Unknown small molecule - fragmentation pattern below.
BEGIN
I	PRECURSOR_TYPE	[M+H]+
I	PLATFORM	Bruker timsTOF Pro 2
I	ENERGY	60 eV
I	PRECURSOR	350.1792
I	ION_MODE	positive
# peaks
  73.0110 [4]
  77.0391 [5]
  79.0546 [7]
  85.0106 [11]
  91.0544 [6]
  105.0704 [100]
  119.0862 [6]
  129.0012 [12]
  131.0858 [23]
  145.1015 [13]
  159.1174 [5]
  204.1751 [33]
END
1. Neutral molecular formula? C19H27NO3S
2. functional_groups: amide; benzene ring; piperidine
3. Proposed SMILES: Cc1ccc(CCC2CCN(C(=O)C3CCS(=O)(=O)C3)CC2)cc1
